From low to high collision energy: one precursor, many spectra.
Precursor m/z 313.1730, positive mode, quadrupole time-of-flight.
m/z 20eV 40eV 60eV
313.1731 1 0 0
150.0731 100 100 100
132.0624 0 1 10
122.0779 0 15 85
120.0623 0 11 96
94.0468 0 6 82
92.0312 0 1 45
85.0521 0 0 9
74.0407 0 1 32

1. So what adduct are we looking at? [M+H]+
2. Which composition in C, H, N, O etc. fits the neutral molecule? C16H22F2N2O2
3. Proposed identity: 4-(2,2-difluoroethyl)-N-(3-ethyl-4-methylphenyl)morpholine-3-carboxamide
4. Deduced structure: CCc1cc(NC(=O)C2COCCN2CC(F)F)ccc1C
